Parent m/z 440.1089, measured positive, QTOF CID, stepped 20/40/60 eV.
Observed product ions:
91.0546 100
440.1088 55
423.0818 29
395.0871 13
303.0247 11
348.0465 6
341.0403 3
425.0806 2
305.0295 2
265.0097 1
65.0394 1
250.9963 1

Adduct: [M+H]+
Formula: C21H22BrN5O
Smiles: NC(=O)C1CCN(c2nnc(-c3cccc(Br)c3)n2Cc2ccccc2)CC1
